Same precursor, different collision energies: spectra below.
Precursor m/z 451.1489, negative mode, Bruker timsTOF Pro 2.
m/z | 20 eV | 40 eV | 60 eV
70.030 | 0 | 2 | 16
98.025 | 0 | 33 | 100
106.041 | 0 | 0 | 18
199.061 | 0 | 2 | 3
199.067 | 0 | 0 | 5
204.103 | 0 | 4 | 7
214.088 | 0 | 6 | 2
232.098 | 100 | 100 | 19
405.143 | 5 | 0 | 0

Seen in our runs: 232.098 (C13H14NO3-) tops the low-energy scan, 98.025 (C4H4NO2-) tops the high-energy scan.
By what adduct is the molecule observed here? [M+HCOO]-
Major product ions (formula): 232.098 C13H14NO3-; 106.041 C7H6O-; 98.025 C4H4NO2-; 70.030 C3H4NO-
What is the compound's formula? C21H21F3N2O3
Proposed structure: COc1ccc(CCNC(=O)C2CC(=O)N(c3cccc(C(F)(F)F)c3)C2)cc1
